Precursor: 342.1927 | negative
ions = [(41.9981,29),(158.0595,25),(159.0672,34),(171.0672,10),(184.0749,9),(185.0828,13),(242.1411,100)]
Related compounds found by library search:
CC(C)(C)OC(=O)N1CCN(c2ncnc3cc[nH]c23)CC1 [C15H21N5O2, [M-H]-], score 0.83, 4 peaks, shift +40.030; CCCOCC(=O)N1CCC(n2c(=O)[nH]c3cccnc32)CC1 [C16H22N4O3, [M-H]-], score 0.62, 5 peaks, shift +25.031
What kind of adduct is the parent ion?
[M-H]-
What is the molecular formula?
C18H25N5O2
What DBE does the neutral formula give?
9
Which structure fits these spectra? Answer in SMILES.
CC(C)(C)OC(=O)N1CCCN(c2cc(-c3ccncc3)[nH]n2)CC1
MS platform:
Orbitrap ID-X
Collision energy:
NCE 60%
